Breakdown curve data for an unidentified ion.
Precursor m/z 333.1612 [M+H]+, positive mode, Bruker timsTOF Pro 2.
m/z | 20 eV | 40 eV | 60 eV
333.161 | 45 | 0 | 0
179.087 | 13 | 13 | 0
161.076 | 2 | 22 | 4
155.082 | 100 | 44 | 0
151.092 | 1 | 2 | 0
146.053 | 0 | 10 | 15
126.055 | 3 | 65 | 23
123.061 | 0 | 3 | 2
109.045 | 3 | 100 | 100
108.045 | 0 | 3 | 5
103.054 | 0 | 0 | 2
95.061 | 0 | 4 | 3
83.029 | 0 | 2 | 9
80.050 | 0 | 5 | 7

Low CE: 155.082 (C7H11N2O2+) most intense. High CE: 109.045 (C7H6F+) most intense.
List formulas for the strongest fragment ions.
179.087 C11H12FO+; 161.076 C11H10F+; 155.082 C7H11N2O2+; 146.053 C10H7F+; 126.055 C6H8NO2+; 109.045 C7H6F+
Identify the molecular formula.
C18H21FN2O3
SMILES:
CC(CC(=O)N1CC(c2cc(CO)on2)C1)Cc1cccc(F)c1
